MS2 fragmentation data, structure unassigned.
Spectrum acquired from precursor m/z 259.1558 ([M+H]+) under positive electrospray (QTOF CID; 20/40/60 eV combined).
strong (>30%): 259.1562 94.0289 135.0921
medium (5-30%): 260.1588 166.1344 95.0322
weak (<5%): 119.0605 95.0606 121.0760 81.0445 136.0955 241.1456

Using [M+H]+, the arithmetic 259.1558 - 1.0073 gives 258.1485 Da for M.
Got 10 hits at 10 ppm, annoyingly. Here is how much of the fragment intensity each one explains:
C14H18N4O +1.8 ppm, 84%
C11H19FN4O2 -2.6 ppm, 81%
C12H23N2O2P -4.6 ppm, 70%
Of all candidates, C14H18N4O explains the product ions best (+1.8 ppm, RDBE 8).
Fragments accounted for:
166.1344 C9H16N3+, loss of C5H3NO
135.0921 C8H11N2+, loss of C6H8N2O
121.0760 C7H9N2+, loss of C7H10N2O
119.0605 C7H7N2+, loss of C7H12N2O
95.0606 C5H7N2+, loss of C9H12N2O
94.0289 C5H4NO+, loss of C9H15N3
81.0445 C4H5N2+, loss of C10H14N2O
Q: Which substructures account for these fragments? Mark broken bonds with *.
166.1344 *N(C)CC1CCc2nccn2C1
135.0921 *CC1CCc2nccn2C1
121.0760 *C1CCc2nccn2C1
119.0605 *C1CCc2nccn2C1
The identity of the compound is CN(CC1CCc2nccn2C1)C(=O)c1cc[nH]c1, formula C14H18N4O.
